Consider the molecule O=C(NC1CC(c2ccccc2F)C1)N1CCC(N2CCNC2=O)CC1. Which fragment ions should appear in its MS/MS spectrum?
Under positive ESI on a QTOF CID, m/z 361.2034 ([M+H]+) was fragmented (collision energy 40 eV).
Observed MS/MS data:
abundant [above 30% of base peak]: [196.1084,125.0714,87.0558,168.0772,84.0813]
less abundant [5-30%]: [153.1027,170.1292,149.0764]
low abundance [below 5%]: [109.0453,82.0658,110.0605]
